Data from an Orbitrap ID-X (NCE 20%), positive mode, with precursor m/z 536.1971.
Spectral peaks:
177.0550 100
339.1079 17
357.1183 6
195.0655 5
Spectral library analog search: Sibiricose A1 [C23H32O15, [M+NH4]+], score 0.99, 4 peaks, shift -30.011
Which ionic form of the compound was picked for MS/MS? [M+NH4]+
Exact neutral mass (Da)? 518.1636
Formula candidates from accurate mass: C22H30O14 (-0.5 ppm), C20H30ClF3N2O8 (-1.9 ppm), C14H22F4N10O7 (+4.6 ppm); 255 CHNOPSFCl formulas within 5 ppm
Empirical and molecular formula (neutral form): C22H30O14
Which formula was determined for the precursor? C22H34NO14+
Notable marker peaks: 177.0550 = feruloyl acylium
Which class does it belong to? Cinnamic acids and derivatives / Hydroxycinnamic acids and derivatives
Biosynthetic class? Shikimates and Phenylpropanoids / Phenylpropanoids (C6-C3)
Contained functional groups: ester; phenol; alcohol; methoxy; glycoside; benzene ring
Best-matching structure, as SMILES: COc1cc(C=CC(=O)OCC2OC(OC3(CO)OC(CO)C(O)C3O)C(O)C(O)C2O)ccc1O
Name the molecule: Arillatose B
Taxa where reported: Beta vulgaris
